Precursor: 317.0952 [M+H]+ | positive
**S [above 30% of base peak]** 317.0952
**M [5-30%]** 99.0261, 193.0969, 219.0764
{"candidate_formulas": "C14H18F2N2S2 (-0.1 ppm), C16H16N2O3S (-0.8 ppm), C8H20N4O5S2 (+1.3 ppm), C10H22Cl2N4OS (-3.8 ppm); 34 CHNOPSFCl formulas within 5 ppm", "formula": "C16H16N2O3S", "smiles": "CN1CCOc2ccc(NC(=O)Cc3cccs3)cc2C1=O", "instrument": "Orbitrap ID-X", "collision_energy": "NCE 20%"}
